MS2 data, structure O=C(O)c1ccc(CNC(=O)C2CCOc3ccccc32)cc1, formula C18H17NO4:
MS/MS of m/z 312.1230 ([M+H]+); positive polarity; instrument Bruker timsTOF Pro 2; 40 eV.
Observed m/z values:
77.039,78
105.070,562
107.049,635
133.065,856
135.044,999
